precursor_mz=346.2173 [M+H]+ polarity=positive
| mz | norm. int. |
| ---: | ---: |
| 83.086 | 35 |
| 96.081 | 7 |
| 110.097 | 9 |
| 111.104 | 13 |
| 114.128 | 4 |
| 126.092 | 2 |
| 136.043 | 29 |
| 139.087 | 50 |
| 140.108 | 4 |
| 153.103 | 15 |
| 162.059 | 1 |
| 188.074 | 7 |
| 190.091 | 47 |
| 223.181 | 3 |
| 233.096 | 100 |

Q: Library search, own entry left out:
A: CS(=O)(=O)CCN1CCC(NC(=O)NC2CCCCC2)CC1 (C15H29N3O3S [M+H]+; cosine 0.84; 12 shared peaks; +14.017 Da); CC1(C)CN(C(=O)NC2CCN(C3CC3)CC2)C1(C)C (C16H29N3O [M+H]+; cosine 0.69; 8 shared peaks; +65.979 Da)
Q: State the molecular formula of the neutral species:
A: C16H31N3O3S
Q: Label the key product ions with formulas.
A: 233.096 C9H17N2O3S+; 190.091 C8H16NO2S+; 153.103 C8H13N2O+; 139.087 C7H11N2O+; 136.043 C4H10NO2S+; 111.104 C7H13N+; 110.097 C7H12N+; 83.086 C6H11+
Q: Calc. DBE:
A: 3
Q: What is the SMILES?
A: C1CCCC1CN(C)C(=O)NC1CCN(CCS(C)(=O)=O)CC1
Q: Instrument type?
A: Bruker timsTOF Pro 2
Q: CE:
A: 40 eV
